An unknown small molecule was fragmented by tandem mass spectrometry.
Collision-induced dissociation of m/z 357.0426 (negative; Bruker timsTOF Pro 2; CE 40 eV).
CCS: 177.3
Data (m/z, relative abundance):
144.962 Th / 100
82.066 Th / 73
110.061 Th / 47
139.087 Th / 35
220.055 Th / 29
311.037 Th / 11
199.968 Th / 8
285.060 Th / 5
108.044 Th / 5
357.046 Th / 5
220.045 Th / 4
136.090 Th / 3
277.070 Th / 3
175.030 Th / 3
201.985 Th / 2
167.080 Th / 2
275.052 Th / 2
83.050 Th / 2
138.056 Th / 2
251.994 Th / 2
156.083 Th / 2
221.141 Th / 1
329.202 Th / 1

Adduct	[M-H]-
Formula	C15H16Cl2N2O4
Name	(2S,5S)-1-(2,3-dichlorobenzoyl)-5-(methylcarbamoyl)piperidine-2-carboxylic acid
Smiles	CNC(=O)C1CCC(C(=O)O)N(C(=O)c2cccc(Cl)c2Cl)C1
